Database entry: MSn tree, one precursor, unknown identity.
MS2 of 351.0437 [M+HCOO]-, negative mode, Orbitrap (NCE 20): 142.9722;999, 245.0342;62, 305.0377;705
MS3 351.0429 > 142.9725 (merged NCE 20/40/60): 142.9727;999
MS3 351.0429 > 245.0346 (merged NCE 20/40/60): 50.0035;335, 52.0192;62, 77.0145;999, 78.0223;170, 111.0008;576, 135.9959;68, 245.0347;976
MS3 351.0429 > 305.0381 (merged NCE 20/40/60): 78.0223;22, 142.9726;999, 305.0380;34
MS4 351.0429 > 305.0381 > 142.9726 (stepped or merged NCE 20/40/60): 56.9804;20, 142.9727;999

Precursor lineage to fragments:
C13H12ClN6O2S- -(C7H8N6O2)-> C6H4ClS-
C13H12ClN6O2S- -(CH2O2)-> C12H10ClN6S- -(C6H6N6)-> C6H4ClS-
Identify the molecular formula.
C12H11ClN6S
SMILES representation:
Clc1ccc(SCCNc2ccc3nnnn3n2)cc1
